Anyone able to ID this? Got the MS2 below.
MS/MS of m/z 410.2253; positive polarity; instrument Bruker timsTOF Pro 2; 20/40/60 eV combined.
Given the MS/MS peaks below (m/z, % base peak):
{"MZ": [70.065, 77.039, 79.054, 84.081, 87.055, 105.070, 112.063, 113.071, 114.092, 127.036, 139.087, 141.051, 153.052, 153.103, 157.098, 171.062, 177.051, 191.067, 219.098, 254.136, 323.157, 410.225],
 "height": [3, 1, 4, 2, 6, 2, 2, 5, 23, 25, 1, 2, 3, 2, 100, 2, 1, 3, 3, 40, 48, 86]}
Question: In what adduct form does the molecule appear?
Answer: [M+H]+
Question: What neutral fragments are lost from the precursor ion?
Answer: C4H9NO (morpholine) to 323.157
Question: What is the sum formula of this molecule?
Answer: C21H29F2N3O3
Question: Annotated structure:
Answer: Fc1ccc(CC2(O)CC3CCC(C2)N3C(=O)NCCN2CCOCC2)c(F)c1
Question: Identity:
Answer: 3-[(2,4-difluorophenyl)methyl]-3-hydroxy-N-[2-(morpholin-4-yl)ethyl]-8-azabicyclo[3.2.1]octane-8-carboxamide
